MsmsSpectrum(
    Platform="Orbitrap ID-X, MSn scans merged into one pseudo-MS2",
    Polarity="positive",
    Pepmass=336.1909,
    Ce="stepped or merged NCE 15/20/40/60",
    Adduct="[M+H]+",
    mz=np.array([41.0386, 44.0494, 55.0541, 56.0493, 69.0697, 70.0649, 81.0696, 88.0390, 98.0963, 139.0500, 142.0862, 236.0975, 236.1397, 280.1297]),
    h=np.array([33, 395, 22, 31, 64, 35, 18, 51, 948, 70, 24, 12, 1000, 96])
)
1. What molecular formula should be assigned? C17H25N3O4
2. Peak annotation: 280.1297 C13H18N3O4+; 236.1397 C12H18N3O2+; 139.0500 C6H7N2O2+; 98.0963 C6H12N+; 44.0494 C2H6N+
3. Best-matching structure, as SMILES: CC(C)(C)OC(=O)N1CCCC(COc2cc(C(N)=O)ccn2)C1
